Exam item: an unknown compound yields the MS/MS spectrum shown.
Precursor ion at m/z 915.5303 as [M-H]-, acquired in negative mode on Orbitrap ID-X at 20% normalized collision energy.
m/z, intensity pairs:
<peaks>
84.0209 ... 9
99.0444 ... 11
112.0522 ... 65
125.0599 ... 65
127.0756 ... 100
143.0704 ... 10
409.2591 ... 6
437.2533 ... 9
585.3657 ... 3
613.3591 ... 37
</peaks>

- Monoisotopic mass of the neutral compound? 916.5396
- Precursor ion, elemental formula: C47H79O17-
- Assign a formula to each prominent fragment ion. 437.2533 C24H37O7-, 143.0704 C7H11O3-, 127.0756 C7H11O2-, 125.0599 C7H9O2-, 112.0522 C6H8O2-, 99.0444 C5H7O2-, 84.0209 C4H4O2-
- Peak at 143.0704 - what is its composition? C7H11O3-
- Product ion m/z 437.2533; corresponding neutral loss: C23H42O10
- What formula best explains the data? C47H80O17
- RDBE: 8
- Which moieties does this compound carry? carboxylic acid, alcohol, methoxy
- Structural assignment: COC1CC(OC2CC(C3OC(C)(O)C(C)CC3C)OC2C2(C)CCC(C3(C)CCC4(CC(O)C(C)C(C(C)C5OC(O)(CC(=O)O)C(C)C(OC)C5OC)O4)O3)O2)OC(C)C1OC
- Which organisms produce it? Actinomadura yumaensis
